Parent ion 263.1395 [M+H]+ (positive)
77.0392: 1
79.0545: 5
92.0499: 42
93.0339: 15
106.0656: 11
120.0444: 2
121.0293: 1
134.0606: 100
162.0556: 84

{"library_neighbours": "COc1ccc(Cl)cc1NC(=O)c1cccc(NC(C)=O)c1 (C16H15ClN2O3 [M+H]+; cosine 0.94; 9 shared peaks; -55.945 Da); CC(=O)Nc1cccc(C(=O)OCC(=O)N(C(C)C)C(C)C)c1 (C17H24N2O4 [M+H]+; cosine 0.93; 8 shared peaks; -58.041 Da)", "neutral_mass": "262.1317", "formula": "C14H18N2O3", "groups": "amide; benzene ring; morpholine", "name": "N-[3-(2-methylmorpholine-4-carbonyl)phenyl]acetamide", "smiles": "CC(=O)Nc1cccc(C(=O)N2CCOC(C)C2)c1", "instrument": "Bruker timsTOF Pro 2", "collision_energy": "40 eV", "ccs": "159.4"}
